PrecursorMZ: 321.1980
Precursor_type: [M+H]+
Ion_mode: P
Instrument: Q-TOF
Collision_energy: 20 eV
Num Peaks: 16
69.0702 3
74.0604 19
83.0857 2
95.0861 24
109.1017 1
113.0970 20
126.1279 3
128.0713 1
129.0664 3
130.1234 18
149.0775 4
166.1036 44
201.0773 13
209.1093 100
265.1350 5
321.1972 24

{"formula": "C18H25FN2O2", "fragments": "265.1350 C14H18FN2O2+; 209.1093 C11H14FN2O+; 166.1036 C10H13FN+; 149.0775 C10H10F+; 130.1234 C7H16NO+; 113.0970 C7H13O+; 95.0861 C7H11+; 74.0604 C3H8NO+", "rdbe": "7", "smiles": "CC1(C)CC(NC(=O)NCC2(c3ccc(F)cc3)CC2)CCO1"}
